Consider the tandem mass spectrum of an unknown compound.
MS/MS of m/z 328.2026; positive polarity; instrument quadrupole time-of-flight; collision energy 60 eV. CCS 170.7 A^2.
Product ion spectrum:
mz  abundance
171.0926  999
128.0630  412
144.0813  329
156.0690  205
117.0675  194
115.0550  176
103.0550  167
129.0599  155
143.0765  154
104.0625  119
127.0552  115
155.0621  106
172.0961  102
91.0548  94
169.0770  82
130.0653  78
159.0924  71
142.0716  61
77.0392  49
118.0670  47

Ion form [M+H]+; neutral M computed as 328.2026 - 1.0073 = 327.1953.
27 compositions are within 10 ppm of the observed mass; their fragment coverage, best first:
C19H25N3O2 +2.0 ppm, 81%
C10H27FN7O2P +1.6 ppm, 59%
C12H22FN9O +6.7 ppm, 58%
C9H23F2N9O2 +3.2 ppm, 54%
Since C19H25N3O2 explains more fragment intensity than any rival, it was chosen (+2.0 ppm, RDBE 9).
Going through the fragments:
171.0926 C11H11N2+, loss of C8H15NO2
169.0770 C11H9N2+, loss of C8H17NO2
156.0690 C10H8N2+, loss of C9H18NO2
155.0621 C10H7N2+, loss of C9H19NO2
144.0813 C10H10N+, loss of C9H16N2O2
129.0599 C9H7N+, loss of C10H19N2O2
104.0625 C8H8+, loss of C11H18N3O2
103.0550 C8H7+, loss of C11H19N3O2
91.0548 C7H7+, loss of C12H19N3O2; benzyl/tropylium
Fragment-to-structure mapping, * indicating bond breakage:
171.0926 *Cc1ccc(-n2cccn2)cc1C
169.0770 *Cc1ccc(-n2cccn2)cc1C
156.0690 *c1ccc(-n2cccn2)cc1C
155.0621 *c1ccc(-n2cccn2)cc1C
Verdict: CCOC1CC(CC(=O)NCc2ccc(-n3cccn3)cc2C)C1 (formula C19H25N3O2).
Alternative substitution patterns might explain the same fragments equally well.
